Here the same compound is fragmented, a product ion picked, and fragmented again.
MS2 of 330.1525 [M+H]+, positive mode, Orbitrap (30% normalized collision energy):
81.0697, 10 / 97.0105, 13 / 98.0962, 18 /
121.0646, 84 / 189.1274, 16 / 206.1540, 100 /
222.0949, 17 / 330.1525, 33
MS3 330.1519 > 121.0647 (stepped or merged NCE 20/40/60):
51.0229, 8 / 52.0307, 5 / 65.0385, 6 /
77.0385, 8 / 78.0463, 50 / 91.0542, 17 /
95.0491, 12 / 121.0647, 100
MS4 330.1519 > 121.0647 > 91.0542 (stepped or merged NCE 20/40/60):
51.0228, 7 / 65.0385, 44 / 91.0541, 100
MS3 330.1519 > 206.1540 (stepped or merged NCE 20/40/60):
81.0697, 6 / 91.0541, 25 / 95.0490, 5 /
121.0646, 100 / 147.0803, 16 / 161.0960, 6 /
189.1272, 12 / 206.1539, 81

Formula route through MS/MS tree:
C19H24NO2S+ -(C11H15NOS)-> C8H9O+ -(CH2O)-> C7H7+
C19H24NO2S+ -(C6H4OS)-> C13H20NO+
Formula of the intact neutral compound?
C19H23NO2S
Any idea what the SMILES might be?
COc1ccc(C2CCCCN(C(=O)Cc3ccsc3)C2)cc1
